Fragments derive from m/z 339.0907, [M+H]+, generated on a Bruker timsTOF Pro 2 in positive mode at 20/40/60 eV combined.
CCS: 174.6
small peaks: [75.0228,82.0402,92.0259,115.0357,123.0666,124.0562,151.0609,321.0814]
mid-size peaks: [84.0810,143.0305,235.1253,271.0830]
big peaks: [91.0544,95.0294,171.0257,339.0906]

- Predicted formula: C14H12F2N4O4
- In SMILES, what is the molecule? O=C(O)C1Cn2cnnc2CN1C(=O)c1cccc(OC(F)F)c1
